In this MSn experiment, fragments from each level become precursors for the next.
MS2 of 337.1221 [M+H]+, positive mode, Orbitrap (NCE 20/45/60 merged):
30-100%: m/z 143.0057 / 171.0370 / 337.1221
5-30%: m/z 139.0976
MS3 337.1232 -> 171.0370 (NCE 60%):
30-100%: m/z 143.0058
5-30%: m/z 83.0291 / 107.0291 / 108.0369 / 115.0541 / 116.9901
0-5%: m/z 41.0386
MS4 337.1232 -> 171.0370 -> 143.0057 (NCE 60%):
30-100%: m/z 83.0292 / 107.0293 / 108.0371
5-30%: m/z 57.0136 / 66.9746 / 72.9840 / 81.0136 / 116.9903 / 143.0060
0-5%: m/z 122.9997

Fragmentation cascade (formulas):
C16H19ClFN4O+ -(C7H10N4O)-> C9H9ClF+ -(C2H4)-> C7H5ClF+
Give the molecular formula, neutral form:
C16H18ClFN4O
Translate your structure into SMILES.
C1CC1n1c(C)nnc1NC(=O)C(C)(C)c1ccc(Cl)cc1F
